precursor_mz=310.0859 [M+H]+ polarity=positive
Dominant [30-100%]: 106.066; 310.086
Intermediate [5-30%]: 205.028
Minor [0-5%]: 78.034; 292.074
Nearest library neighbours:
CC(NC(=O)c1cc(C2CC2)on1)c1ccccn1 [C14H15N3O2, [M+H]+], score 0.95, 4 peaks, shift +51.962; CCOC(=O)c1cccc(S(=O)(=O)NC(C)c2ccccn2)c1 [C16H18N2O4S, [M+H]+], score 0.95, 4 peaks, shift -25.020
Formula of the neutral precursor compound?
C13H15N3O4S
Q: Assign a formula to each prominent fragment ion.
205.028 C6H9N2O4S+, 106.066 C7H8N+
Annotated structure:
CNS(=O)(=O)c1ccc(C(=O)NC(C)c2ccccn2)o1
Instrument:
Bruker timsTOF Pro 2
Energy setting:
20 eV
Collision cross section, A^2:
173.6
